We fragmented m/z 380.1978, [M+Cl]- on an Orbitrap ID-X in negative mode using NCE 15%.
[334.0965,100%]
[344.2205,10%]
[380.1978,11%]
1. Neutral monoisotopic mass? 345.2277
2. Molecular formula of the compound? C17H27N7O
3. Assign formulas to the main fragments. 344.2205 C17H26N7O-
4. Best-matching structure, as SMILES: CCCn1nccc1NC(=O)NC1CCCN(c2cc(C)nn2C)C1
